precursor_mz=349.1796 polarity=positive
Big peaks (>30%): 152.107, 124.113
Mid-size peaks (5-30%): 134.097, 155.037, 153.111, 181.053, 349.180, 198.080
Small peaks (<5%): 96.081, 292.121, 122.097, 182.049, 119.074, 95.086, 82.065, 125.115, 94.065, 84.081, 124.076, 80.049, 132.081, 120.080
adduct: [M+H]+
candidate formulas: C14H26FN4O3P (-1.0 ppm), C18H25ClN4O (+1.8 ppm), C17H25N4O2P (+2.3 ppm), C15H29ClN4OS (-7.9 ppm); 52 CHNOPSFCl formulas within 10 ppm
formula: C18H25ClN4O
fragments: 181.053 C9H10ClN2+, 155.037 C7H8ClN2+, 152.107 C9H14NO+, 134.097 C9H12N+, 124.113 C8H14N+
smiles: C1(C(=O)N2CCN(c3ncccc3Cl)CC2)CCN(C2CC2)CC1
instrument: Bruker timsTOF Pro 2
collision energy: 40 eV
ccs: 184.8
